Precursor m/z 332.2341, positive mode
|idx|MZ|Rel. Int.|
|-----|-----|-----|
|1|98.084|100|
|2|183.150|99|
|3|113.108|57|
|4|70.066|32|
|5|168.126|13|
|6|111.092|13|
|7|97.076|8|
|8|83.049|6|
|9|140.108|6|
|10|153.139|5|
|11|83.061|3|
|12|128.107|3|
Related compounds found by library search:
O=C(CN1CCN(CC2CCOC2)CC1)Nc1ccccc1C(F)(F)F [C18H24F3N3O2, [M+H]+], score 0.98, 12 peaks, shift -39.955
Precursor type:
[M+H]+
Exact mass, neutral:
331.2260
Candidate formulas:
C19H29N3O2 (+2.6 ppm), C18H34ClNO2 (-3.0 ppm), C12H26FN9O (+7.2 ppm), C16H30F5N (-9.1 ppm), C17H28F3N3 (+9.9 ppm); 14 CHNOPSFCl formulas within 10 ppm
Q: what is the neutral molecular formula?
C19H29N3O2
Can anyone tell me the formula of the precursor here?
C19H30N3O2+
For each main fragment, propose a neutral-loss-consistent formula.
183.150 C10H19N2O+, 113.108 C6H13N2+, 98.084 C5H10N2+
Putative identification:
N-(2,4-dimethylphenyl)-2-{4-[(oxolan-3-yl)methyl]piperazin-1-yl}acetamide
SMILES:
Cc1ccc(NC(=O)CN2CCN(CC3CCOC3)CC2)c(C)c1
Which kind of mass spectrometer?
Bruker timsTOF Pro 2
Energy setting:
40 eV
CCS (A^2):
186.8
